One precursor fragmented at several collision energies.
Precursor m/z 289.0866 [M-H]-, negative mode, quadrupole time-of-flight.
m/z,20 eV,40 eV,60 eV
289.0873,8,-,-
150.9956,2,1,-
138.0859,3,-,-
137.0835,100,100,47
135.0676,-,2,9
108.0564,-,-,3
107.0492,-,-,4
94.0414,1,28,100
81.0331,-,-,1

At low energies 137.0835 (C6H9N4-) dominates the spectrum; 94.0414 (C4H4N3-) does so at high energies.
FRAGMENTS	137.0835 C6H9N4-, 94.0414 C4H4N3-
FORMULA	C14H15ClN4O
SMILES	O=C(Cc1ccc(Cl)cc1)N1CCC(c2nnc[nH]2)C1
NAME	2-(4-chlorophenyl)-1-[3-(4H-1,2,4-triazol-3-yl)pyrrolidin-1-yl]ethan-1-one
